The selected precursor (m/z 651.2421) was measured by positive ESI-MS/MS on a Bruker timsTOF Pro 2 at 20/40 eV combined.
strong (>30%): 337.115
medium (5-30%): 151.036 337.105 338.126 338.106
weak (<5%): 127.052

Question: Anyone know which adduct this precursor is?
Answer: [2M+Na]+
Question: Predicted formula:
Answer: C17H18N2O4
Question: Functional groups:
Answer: carboxylic acid, amide, benzene ring, pyridine
Question: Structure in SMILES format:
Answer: CC(C)(CC(=O)Nc1cccc(Oc2ccncc2)c1)C(=O)O
